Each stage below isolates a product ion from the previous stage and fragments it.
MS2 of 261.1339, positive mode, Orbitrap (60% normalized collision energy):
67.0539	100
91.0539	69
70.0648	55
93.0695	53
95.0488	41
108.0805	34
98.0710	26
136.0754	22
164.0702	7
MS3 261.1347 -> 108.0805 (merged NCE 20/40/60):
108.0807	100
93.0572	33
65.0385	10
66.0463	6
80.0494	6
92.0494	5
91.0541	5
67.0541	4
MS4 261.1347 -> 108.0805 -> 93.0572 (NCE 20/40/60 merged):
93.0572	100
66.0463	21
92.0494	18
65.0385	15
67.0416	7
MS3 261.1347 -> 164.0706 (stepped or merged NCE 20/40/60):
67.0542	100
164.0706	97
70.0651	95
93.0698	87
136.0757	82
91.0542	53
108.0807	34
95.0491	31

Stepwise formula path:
C13H17N4O2+ -(C6H7N3O2)-> C7H10N+ -(CH3)-> C6H7N+
C13H17N4O2+ -(C4H7N3)-> C9H10NO2+
Question: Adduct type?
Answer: [M+H]+
Question: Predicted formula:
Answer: C13H16N4O2
Question: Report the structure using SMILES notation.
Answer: CC(C)c1cc(C(=O)Nc2ccnn2C)cc(=O)[nH]1
